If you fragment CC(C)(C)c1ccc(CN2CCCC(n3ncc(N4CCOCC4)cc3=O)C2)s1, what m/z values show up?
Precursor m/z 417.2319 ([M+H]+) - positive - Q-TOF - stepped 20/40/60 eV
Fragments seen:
107.0861 2
119.0861 7
123.0267 7 C7H7S+
125.0424 2 C7H9S+
138.0503 28 C8H10S+
153.0741 100 C9H13S+
417.2325 51 C22H33N4O2S+
Collision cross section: 210.4
